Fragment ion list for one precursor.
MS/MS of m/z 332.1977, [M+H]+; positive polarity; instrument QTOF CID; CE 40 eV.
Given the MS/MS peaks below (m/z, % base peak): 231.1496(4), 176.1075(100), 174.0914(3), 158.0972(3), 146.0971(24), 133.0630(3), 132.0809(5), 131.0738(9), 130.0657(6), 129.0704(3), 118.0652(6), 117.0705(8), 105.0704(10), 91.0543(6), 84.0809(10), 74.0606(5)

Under [M+H]+, neutral M equals 332.1977 - 1.0073 = 331.1904 Da.
Taking C18H25N3O3 from the 24 candidates at 10 ppm (+2.5 ppm error, RDBE 8).
Formulas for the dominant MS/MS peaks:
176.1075 C11H14NO+, loss of C7H12N2O2
146.0971 C10H12N+, loss of C8H14N2O3
131.0738 C9H9N+, loss of C9H17N2O3
130.0657 C9H8N+, loss of C9H18N2O3
118.0652 C8H8N+, loss of C10H18N2O3
117.0705 C9H9+, loss of C9H17N3O3
105.0704 C8H9+, loss of C10H17N3O3
91.0543 C7H7+, loss of C11H19N3O3; benzyl/tropylium
84.0809 C5H10N+, loss of C13H16N2O3
Note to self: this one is O=C(CN1CCOC(c2ccccc2)C1)NC1CCCCNC1=O, C18H25N3O3.
